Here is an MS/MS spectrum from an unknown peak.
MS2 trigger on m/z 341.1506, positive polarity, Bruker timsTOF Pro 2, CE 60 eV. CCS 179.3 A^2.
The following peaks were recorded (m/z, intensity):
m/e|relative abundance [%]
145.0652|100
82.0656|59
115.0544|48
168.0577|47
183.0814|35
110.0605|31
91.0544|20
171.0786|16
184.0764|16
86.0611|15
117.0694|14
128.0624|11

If [M+H-H2O]+ is correct, the neutral compound is 341.1506 + 17.0033 = 358.1539 Da.
There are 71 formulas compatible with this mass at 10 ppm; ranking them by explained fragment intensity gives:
C12H22N8O3S +0.9 ppm, 100%
C19H22N2O5 +2.8 ppm, 100%
C17H24F2N2O2S +3.4 ppm, 100%
C17H19FN6O2 -4.1 ppm, 100%
Result: C19H22N2O5 (+2.8 ppm, RDBE 10). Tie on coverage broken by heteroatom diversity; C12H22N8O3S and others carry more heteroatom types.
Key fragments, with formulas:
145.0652 C10H9O+, loss of C9H12N2O3
115.0544 C9H7+, loss of C10H14N2O4
110.0605 C6H8NO+, loss of C13H13NO3
91.0544 C7H7+, loss of C12H14N2O4
82.0656 C5H8N+, loss of C14H13NO4
Which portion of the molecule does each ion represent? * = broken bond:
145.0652 *Cc1coc2cc(C)ccc12
110.0605 *CCC(C*)C(=O)NC
Output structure CNC(=O)C1CCC(C(=O)O)N(C(=O)Cc2coc3cc(C)ccc23)C1, formula C19H22N2O5.
Stereochemical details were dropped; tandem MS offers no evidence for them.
